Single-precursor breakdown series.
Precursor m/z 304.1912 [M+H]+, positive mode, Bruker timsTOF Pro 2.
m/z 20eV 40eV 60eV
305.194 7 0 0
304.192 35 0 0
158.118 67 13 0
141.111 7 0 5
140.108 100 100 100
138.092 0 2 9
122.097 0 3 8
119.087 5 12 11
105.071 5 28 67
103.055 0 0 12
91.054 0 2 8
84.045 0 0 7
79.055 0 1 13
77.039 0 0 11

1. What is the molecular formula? C18H25NO3
2. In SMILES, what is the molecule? Cc1ccc(CCC(=O)N2CCCCC2CCC(=O)O)cc1
3. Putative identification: 3-{1-[3-(4-methylphenyl)propanoyl]piperidin-2-yl}propanoic acid
